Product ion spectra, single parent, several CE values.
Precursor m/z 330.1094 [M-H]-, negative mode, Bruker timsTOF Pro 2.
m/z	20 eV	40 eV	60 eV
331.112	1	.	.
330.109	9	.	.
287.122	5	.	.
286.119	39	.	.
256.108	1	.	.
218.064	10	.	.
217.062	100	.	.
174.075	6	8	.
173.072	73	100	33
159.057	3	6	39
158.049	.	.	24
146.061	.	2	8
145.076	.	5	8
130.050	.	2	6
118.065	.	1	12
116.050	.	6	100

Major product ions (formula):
286.119 C15H16N3O3-; 173.072 C10H9N2O-; 159.057 C9H7N2O-; 158.049 C9H6N2O-
What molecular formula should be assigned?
C16H17N3O5
Any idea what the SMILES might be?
O=C(O)C1COCCN1C(=O)Cn1cnc2c(C)cccc2c1=O
